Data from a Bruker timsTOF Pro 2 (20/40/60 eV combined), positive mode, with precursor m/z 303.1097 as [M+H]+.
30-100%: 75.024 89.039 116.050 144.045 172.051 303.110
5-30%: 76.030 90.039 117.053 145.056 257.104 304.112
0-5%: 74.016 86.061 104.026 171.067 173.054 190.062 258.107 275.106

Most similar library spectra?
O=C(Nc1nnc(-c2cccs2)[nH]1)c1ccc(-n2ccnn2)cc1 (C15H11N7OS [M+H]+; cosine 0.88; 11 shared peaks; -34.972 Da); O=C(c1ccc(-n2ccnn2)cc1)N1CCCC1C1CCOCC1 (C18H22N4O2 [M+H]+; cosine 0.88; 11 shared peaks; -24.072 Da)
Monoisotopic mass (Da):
302.1015
Possible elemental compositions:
C14H14N4O4 (+3.0 ppm), C13H25Cl2FS (-4.6 ppm), C11H20F2O5S (+8.2 ppm); 49 CHNOPSFCl formulas within 10 ppm
Proposed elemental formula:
C14H14N4O4
Q: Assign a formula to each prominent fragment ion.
257.104 C13H13N4O2+; 172.051 C9H6N3O+; 144.045 C9H6NO+; 116.050 C8H6N+; 89.039 C7H5+; 86.061 C4H8NO+; 75.024 C6H3+; 74.016 C6H2+
Enter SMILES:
c1ccc(-n2ccnn2)cc1C(=O)N1CCOC(C(=O)O)C1
